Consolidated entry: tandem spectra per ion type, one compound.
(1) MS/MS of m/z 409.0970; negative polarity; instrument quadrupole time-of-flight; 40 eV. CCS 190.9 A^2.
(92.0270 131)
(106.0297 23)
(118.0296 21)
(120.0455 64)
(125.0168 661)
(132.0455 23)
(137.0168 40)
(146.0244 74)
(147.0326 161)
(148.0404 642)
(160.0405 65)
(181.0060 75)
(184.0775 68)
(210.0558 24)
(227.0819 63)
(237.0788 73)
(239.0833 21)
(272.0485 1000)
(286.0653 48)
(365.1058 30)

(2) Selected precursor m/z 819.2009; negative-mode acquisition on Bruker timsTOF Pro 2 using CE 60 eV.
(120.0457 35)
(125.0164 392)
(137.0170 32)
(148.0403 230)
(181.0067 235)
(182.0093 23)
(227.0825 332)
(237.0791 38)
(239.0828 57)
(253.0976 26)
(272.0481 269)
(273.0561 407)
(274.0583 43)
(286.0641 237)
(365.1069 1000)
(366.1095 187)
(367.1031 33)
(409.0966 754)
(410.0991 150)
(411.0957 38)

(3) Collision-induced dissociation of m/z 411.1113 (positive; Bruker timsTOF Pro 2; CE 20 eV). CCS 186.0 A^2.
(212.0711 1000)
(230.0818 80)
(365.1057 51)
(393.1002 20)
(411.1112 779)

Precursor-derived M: 410.1043 from 409.0970 as [M-H]-; 410.1041 from 819.2009 as [2M-H]-; 410.1040 from 411.1113 as [M+H]+.
What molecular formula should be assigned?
C22H19ClN2O4
Determine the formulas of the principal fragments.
from the [2M-H]- precursor, 409.0966 C22H18ClN2O4-, 365.1069 C21H18ClN2O2-, 272.0481 C15H11ClNO2-, 227.0825 C13H11N2O2-, 125.0164 C7H6Cl-
Identify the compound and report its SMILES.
O=C(NC(Cc1cccc(Cl)c1)C(=O)O)c1cccc(OCc2cccnc2)c1
Proposed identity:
3-(3-chlorophenyl)-2-({3-[(pyridin-3-yl)methoxy]phenyl}formamido)propanoic acid
